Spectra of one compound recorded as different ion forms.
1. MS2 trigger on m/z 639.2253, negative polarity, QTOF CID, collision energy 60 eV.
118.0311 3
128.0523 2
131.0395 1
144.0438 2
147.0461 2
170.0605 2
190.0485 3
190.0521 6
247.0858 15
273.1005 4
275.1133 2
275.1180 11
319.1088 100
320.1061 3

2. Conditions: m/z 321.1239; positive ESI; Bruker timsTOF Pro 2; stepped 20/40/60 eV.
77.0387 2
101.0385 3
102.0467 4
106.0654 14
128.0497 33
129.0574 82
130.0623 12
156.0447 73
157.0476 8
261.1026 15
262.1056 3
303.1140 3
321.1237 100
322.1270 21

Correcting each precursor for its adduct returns 320.1163 from 639.2253 as [2M-H]-; 320.1166 from 321.1239 as [M+H]+.
1. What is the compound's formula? C19H16N2O3
2. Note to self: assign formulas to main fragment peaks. from the [2M-H]- precursor, 319.1088 C19H15N2O3-, 275.1180 C18H15N2O-, 247.0858 C16H11N2O-, 190.0521 C10H8NO3-
3. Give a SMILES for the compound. O=C(O)CCc1ccc(NC(=O)c2ccc3ncccc3c2)cc1
